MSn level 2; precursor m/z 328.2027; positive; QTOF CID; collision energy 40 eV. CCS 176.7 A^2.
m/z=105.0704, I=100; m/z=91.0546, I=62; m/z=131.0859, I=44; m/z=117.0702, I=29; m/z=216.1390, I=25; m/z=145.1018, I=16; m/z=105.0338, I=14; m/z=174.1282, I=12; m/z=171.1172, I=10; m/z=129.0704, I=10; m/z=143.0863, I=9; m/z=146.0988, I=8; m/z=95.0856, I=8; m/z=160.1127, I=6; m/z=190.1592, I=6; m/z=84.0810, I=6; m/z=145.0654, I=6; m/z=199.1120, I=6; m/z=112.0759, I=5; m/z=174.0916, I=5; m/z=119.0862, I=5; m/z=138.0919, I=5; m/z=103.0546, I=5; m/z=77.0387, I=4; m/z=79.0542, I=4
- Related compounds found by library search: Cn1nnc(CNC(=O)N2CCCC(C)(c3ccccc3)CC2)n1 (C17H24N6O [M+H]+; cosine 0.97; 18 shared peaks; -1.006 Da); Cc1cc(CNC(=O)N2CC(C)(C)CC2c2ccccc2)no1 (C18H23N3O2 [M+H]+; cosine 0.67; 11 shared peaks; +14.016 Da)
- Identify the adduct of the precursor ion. [M+H]+
- Provide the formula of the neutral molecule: C19H25N3O2
- Give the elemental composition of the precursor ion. C19H26N3O2+
- For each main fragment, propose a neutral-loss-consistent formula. 216.1390 C14H18NO+; 174.1282 C12H16N+; 171.1172 C13H15+; 145.1018 C11H13+; 131.0859 C10H11+; 117.0702 C9H9+; 105.0704 C8H9+; 91.0546 C7H7+
- RDBE: 9
- Functional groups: urea; benzene ring
- SMILES: Cc1noc(C)c1NC(=O)N1CCCC(C)(c2ccccc2)CC1
